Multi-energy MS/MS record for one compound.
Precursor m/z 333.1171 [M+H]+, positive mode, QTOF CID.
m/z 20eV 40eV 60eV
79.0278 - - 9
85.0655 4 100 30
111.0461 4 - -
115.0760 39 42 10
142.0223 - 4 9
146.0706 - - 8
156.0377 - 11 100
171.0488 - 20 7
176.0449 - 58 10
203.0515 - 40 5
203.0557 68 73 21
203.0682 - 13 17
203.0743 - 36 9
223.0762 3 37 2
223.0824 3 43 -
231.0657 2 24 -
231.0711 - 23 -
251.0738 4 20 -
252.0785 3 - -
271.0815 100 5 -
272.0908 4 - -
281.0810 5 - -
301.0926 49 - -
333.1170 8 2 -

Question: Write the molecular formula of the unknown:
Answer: C13H15F3N4O3
Question: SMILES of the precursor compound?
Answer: COC1(c2nc(-c3cn(C)nc3C(F)(F)F)no2)CCOCC1
Question: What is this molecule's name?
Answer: 5-(4-methoxyoxan-4-yl)-3-[1-methyl-3-(trifluoromethyl)-1H-pyrazol-4-yl]-1,2,4-oxadiazole
